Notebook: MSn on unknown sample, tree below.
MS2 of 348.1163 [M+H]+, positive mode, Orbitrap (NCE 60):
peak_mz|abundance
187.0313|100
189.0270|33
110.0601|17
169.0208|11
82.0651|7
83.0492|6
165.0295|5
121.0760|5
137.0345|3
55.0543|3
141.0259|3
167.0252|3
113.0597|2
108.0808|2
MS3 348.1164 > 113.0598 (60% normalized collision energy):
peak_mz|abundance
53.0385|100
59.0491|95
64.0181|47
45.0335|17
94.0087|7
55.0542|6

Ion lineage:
C14H17F3N3O4+ -(C8H8F3N3O2)-> C6H9O2+
formula	C14H16F3N3O4
smiles	COCC1(C(=O)O)CCN(C(=O)Nc2ccc(C(F)(F)F)nc2)C1
